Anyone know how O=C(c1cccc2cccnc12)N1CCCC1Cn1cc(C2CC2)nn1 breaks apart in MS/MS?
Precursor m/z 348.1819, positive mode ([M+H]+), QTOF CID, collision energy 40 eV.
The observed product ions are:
productMz: 128.050; I: 0.108; label: C9H6N+
productMz: 156.045; I: 1.000; label: C10H6NO+
productMz: 239.119; I: 0.730; label: C15H15N2O+
Ion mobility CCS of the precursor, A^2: 180.5
